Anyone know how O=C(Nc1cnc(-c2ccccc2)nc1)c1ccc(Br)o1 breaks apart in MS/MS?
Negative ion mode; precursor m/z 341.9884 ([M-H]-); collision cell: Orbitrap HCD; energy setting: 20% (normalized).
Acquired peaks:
65.0026  0.05 = C4HO-
78.9182  0.67 = Br-
262.0613  0.15 = C15H8N3O2-
341.9875  1.00 = C15H9BrN3O2-
